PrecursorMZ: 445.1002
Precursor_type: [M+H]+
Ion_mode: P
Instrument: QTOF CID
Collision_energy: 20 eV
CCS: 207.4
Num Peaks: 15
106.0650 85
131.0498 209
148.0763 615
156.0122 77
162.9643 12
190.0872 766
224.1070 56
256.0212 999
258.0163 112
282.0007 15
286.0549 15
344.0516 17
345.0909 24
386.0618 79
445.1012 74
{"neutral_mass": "444.0926", "precursor_ion": "C20H21N4O4S2+", "fragments": "386.0618 C18H16N3O3S2+; 256.0212 C9H10N3O2S2+; 224.1070 C15H14NO+; 190.0872 C11H12NO2+; 156.0122 C6H6NO2S+; 148.0763 C9H10NO+; 131.0498 C9H7O+; 106.0650 C7H8N+", "formula": "C20H20N4O4S2", "rdbe": "13", "groups": "amide, sulfonamide, benzene ring, thiazole", "smiles": "CC(=O)NC(CC(=O)Nc1ccc(S(=O)(=O)Nc2nccs2)cc1)c1ccccc1"}
